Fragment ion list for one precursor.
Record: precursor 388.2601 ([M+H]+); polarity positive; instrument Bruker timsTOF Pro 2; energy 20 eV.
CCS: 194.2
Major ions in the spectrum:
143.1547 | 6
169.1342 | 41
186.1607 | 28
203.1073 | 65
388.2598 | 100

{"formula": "C22H33N3O3", "smiles": "CCCN1CCC(CNC(=O)NC2(c3ccc4c(c3)OCCO4)CCCC2)C1"}
